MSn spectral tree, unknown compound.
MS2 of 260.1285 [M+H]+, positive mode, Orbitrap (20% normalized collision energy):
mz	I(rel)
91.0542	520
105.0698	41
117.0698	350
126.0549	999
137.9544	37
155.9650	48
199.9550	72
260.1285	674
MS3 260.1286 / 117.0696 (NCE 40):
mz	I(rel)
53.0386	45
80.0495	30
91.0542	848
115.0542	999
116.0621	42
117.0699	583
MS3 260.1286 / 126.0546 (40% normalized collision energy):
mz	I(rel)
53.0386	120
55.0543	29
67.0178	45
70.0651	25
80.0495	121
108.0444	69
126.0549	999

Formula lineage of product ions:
C15H18NO3+, minus C6H9NO3 gives C9H9+
C15H18NO3+, minus C9H10O gives C6H8NO2+
Elemental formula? C15H17NO3
Candidate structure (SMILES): c1ccccc1CC(CO)n1ccc(=O)c(O)c1C
